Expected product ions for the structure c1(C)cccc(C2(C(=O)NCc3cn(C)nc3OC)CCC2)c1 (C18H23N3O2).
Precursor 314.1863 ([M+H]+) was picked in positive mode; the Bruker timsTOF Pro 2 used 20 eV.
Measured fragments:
113.071 798
125.071 999
145.102 102
